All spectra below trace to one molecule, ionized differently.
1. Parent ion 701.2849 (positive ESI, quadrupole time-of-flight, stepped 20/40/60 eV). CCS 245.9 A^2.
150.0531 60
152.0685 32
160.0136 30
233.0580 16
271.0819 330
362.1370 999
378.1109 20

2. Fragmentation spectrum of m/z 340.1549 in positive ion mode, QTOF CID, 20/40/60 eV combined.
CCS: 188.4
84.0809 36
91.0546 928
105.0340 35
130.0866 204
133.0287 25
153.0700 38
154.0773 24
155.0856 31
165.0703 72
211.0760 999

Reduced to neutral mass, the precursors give 339.1478 from 701.2849 as [2M+Na]+; 339.1476 from 340.1549 as [M+H]+.
Formula	C20H21NO4
Fragments	from the [2M+Na]+ precursor, 362.1370 C20H21NNaO4+; 152.0685 C6H11NNaO2+; 150.0531 C6H9NNaO2+
Smiles	c1(C(=O)OCC(=O)N2CCCC2)ccccc1OCc1ccccc1
